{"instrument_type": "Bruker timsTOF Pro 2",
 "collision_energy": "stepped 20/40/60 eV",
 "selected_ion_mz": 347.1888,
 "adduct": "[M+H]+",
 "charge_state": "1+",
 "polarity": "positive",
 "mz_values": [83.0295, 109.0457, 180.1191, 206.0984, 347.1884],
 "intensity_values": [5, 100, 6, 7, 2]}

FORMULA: C18H23FN4O2
GROUPS: urea; benzene ring; aryl fluoride
SMILES: CCC(NC(=O)N(Cc1ccccc1F)C1CCC1)c1noc(C)n1
